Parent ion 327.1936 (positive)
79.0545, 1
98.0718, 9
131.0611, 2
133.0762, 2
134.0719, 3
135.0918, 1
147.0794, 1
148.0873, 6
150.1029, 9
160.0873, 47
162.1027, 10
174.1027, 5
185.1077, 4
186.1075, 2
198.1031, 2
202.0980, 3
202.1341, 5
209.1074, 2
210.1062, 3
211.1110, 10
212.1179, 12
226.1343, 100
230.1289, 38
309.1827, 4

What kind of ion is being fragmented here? [M+H]+. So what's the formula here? C17H22N6O. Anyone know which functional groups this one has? alcohol, nitrile, pyridine, piperidine. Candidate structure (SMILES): Cc1cc(C)c(C#N)c(N2CCCC(O)(Cc3nncn3C)C2)n1. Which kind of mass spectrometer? Bruker timsTOF Pro 2. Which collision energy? 40 eV. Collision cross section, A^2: 174.1.
